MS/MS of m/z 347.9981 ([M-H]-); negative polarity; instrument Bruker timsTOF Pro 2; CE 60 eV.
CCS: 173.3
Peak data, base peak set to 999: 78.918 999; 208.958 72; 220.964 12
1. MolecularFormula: C14H12BrN3O3
2. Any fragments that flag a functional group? 78.918 = bromide
3. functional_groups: amide; benzene ring; furan; aryl bromide
4. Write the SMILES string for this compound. CCc1nonc1NC(=O)c1oc2ccc(Br)cc2c1C
